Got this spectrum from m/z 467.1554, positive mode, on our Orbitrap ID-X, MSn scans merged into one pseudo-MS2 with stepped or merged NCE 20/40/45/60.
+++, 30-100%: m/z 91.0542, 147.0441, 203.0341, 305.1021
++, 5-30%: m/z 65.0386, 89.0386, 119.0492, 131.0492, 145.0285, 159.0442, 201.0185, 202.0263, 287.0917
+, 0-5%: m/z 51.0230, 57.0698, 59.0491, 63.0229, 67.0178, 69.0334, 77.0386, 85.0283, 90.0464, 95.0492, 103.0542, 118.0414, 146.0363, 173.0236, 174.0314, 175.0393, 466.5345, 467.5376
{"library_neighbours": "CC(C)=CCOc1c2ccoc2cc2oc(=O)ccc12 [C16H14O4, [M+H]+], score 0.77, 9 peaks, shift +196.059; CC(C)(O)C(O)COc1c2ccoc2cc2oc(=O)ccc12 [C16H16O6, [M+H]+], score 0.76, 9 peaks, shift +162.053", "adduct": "[M+H]+", "neutral_mass": "466.1475", "formula": "C22H26O11", "precursor_ion": "C22H27O11+", "class": "Furanocoumarins", "groups": "alcohol, glycoside, benzene ring, furan", "smiles": "CC(C)(OC1OC(CO)C(O)C(O)C1O)C(O)COc1c2ccoc2cc2oc(=O)ccc12", "reported_from": "Prangos pabularia"}
